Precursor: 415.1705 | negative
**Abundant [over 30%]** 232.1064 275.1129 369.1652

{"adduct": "[M+HCOO]-", "neutral_mass": "370.1729", "candidate_formulas": "C16H21F3N6O (-1.6 ppm), C18H25ClF2N4 (-3.5 ppm), C14H23FN8OS (+6.3 ppm), C15H26ClF3N4O (-6.6 ppm), C12H25F2N6O3P (+7.9 ppm); 76 CHNOPSFCl formulas within 10 ppm", "formula": "C16H21F3N6O", "fragments": "369.1652 C16H20F3N6O-; 275.1129 C11H14F3N4O-; 232.1064 C10H13F3N3-", "rdbe": "8", "smiles": "Cc1n[nH]cc1CNC(=O)N(C)CC1CCc2nc(C(F)(F)F)cn2C1", "instrument": "Bruker timsTOF Pro 2", "collision_energy": "20 eV", "ccs": "193.2"}
